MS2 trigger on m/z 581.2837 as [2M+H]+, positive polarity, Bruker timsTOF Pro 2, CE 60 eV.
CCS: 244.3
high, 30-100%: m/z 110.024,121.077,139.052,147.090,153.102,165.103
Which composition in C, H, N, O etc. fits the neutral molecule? C14H18N4O3. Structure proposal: Cc1ocnc1C(=O)NCC1CCCOC1c1cn[nH]c1.
